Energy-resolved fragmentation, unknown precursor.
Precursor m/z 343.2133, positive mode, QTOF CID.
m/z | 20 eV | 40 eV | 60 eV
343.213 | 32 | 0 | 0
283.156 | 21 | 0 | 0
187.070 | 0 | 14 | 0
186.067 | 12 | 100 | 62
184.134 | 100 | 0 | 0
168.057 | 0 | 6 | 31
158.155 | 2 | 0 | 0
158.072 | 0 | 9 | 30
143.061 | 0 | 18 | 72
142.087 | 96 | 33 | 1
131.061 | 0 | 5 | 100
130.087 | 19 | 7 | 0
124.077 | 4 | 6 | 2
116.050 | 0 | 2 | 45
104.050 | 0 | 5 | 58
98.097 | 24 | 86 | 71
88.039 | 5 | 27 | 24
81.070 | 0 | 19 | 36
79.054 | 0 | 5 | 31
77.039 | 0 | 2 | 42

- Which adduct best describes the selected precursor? [M+H]+
- Molecular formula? C19H26N4O2
- Structure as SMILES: CCCOC1CCCN(C(=O)Nc2cnn(-c3ccccc3)c2)CC1
